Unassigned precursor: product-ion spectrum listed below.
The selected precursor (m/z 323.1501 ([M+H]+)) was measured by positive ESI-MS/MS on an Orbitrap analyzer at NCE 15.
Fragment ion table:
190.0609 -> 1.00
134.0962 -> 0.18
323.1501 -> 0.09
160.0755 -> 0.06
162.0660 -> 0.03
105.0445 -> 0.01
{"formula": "C18H18N4O2", "smiles": "Cc1nc(Cn2cccc2C(=O)N2c3ccccc3CC2C)no1", "name": "2-METHYL-1-{1-[(5-METHYL-1,2,4-OXADIAZOL-3-YL)METHYL]-1H-PYRROLE-2-CARBONYL}-2,3-DIHYDRO-1H-INDOLE"}
